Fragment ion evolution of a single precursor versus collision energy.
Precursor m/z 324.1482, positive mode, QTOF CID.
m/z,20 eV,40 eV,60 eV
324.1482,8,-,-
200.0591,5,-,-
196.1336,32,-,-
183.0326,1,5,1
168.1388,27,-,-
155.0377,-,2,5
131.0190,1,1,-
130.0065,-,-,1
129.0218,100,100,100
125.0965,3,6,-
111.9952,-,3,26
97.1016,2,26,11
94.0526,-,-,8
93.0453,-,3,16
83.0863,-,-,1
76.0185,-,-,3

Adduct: [M+H]+
Fragments: 196.1336 C11H18NO2+; 168.1388 C10H18NO+; 129.0218 C5H6ClN2+; 111.9952 C5H3ClN+; 97.1016 C7H13+; 93.0453 C5H5N2+
Formula: C16H22ClN3O2
Smiles: CC(NC(=O)CC1CCCCC1)C(=O)Nc1ncccc1Cl
